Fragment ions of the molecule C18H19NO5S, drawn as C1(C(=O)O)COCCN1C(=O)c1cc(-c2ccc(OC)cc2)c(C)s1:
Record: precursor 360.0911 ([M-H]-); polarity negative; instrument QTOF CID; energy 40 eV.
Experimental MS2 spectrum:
pic 187.022 / 13 C11H7OS-
pic 188.030 / 71 C11H8OS-
pic 203.054 / 100 C12H11OS-
Collision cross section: 194.5
